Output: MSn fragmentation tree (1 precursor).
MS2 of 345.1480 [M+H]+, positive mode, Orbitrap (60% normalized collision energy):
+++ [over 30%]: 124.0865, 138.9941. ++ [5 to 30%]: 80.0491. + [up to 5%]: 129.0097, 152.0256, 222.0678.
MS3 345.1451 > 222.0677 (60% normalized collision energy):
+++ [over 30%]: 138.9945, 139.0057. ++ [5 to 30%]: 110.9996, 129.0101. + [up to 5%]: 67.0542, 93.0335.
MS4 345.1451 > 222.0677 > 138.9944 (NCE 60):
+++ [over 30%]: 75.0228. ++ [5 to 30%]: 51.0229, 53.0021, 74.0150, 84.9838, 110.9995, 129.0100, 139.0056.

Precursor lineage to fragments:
C18H22ClN4O+ -(C6H9N3)-> C12H13ClNO+ -(C5H9N)-> C7H4ClO+
Empirical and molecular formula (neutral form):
C18H21ClN4O
Putative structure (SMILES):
Cc1cc(N(C)C2CCN(C(=O)c3cccc(Cl)c3)CC2)ncn1
